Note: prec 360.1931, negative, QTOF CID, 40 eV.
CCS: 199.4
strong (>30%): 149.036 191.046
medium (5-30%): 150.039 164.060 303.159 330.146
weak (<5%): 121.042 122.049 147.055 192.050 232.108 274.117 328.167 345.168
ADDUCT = [M-H]-
FORMULA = C19H27N3O4
GROUPS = amide, methoxy, benzene ring, piperidine
SMILES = COc1ccc(NC(=O)C2CCN(C(=O)C(C)C)CC2)cc1NC(C)=O
NAME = N-(3-acetamido-4-methoxyphenyl)-1-(2-methylpropanoyl)piperidine-4-carboxamide
